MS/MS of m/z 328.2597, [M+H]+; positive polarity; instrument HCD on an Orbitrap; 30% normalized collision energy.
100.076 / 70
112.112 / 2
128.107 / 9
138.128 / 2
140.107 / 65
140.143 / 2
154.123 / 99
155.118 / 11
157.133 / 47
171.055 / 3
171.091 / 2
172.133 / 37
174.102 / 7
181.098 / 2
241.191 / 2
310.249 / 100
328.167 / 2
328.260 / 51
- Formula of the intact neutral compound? C17H33N3O3
- What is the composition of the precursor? C17H34N3O3+
- Can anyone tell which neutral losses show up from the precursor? H2O (water) to 310.249
- What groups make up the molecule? amide; alcohol; tertiary amine; piperidine; morpholine
- Top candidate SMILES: CC(C)N1CCC(C(=O)NCC(C)(O)CN2CCOCC2)CC1
